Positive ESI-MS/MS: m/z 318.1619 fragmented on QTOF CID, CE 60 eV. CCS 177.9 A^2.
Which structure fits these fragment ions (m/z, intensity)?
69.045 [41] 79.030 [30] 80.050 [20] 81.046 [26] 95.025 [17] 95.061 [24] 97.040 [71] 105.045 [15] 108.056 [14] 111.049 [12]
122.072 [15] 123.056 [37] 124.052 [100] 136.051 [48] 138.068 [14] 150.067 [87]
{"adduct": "[M+H]+", "formula": "C17H20FN3O2", "smiles": "CCOc1nccnc1N1CCC(Oc2ccc(F)cc2)CC1"}
